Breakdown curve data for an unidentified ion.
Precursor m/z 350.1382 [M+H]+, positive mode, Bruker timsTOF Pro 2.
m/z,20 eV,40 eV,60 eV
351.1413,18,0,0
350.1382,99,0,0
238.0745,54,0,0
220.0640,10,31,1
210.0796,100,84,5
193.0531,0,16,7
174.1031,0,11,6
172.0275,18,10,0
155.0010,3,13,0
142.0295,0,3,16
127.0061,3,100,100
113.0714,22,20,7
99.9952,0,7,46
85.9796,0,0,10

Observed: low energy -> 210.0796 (C10H13ClN3+) base peak; high energy -> 127.0061 (C5H4ClN2+) base peak.
Fragments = 238.0745 C11H13ClN3O+; 220.0640 C11H11ClN3+; 210.0796 C10H13ClN3+; 174.1031 C10H12N3+; 172.0275 C6H7ClN3O+; 155.0010 C6H4ClN2O+; 127.0061 C5H4ClN2+; 113.0714 C5H9N2O+
Formula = C16H20ClN5O2
Smiles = CCn1cc(OC2CCCC2NC(=O)c2nc(C)ncc2Cl)cn1
